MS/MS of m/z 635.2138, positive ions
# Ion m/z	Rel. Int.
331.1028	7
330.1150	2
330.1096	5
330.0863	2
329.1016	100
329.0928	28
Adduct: [2M+Na]+
Formula: C17H14N4O2
Instrument: Bruker timsTOF Pro 2
Collision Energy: 40 eV
Ccs: 267.9
